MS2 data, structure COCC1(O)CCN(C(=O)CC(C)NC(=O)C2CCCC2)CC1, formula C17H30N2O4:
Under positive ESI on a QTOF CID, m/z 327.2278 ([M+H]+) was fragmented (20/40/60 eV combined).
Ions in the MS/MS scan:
146.118 = 100%
182.118 = 60%
96.081 = 48%
128.107 = 35%
327.229 = 33%
69.070 = 17%
86.060 = 16%
140.107 = 14%
214.144 = 11%
114.092 = 9%
97.065 = 7%
231.170 = 6%
CCS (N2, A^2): 187.0
